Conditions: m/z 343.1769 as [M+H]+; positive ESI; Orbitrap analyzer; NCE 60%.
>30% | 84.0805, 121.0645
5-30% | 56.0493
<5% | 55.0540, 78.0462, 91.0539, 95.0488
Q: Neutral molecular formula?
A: C18H22N4O3
Q: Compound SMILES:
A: COc1ccc(CNC(=O)N2CCCC(Oc3cnccn3)C2)cc1
